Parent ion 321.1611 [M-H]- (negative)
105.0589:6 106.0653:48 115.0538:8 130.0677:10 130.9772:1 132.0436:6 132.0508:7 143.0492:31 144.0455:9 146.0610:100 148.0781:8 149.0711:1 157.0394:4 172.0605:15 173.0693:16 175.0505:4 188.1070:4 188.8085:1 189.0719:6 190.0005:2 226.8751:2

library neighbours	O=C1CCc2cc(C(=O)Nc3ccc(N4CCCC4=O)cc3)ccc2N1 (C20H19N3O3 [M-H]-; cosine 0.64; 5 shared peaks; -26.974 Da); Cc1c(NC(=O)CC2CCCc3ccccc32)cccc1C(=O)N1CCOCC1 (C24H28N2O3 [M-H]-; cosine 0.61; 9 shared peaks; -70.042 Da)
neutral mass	322.1681
formula	C20H22N2O2
fragments	146.0610 C9H8NO-, 143.0492 C10H7O-, 106.0653 C7H8N-
groups	amide; benzene ring
smiles	Cc1c(NC(=O)CC2CCCc3ccccc32)cccc1C(N)=O
name	2-methyl-3-[2-(1,2,3,4-tetrahydronaphthalen-1-yl)acetamido]benzamide
instrument	Bruker timsTOF Pro 2
collision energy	60 eV
ccs	186.8
